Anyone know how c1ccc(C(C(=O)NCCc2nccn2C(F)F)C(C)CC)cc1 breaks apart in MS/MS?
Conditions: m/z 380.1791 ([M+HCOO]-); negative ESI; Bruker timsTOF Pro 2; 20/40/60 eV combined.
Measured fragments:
productMz=81.047, rel_int=5
productMz=110.073, rel_int=13, ion=C5H8N3-
productMz=136.052, rel_int=3, ion=C6H6N3O-
productMz=284.176, rel_int=60, ion=C17H22N3O-
productMz=334.173, rel_int=100, ion=C18H22F2N3O-
Ion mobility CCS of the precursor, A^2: 189.5
